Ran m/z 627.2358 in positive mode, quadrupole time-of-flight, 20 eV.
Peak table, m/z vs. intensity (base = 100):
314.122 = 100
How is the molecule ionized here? [2M+H]+. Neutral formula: C13H14F3N5O. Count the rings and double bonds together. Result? 8.
